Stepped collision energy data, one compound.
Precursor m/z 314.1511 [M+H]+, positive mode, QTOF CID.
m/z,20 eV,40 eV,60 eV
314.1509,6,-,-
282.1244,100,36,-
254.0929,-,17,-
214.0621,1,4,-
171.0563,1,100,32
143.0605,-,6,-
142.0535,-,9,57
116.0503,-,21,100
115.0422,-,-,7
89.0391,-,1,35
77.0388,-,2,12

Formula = C17H19N3O3
Smiles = COC(=O)c1cc(C(=O)NCC2CCC2)n(-c2ccccc2)n1
